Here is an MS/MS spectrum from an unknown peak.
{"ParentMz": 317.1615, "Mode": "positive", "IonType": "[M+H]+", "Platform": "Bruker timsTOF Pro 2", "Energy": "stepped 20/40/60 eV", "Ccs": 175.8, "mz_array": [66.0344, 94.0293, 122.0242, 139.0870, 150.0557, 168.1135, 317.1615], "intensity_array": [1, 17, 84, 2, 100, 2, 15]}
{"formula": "C16H20N4O3", "smiles": "O(CC)c1ccc(C(=O)N2CCCC(c3nc(C)no3)C2)cn1"}
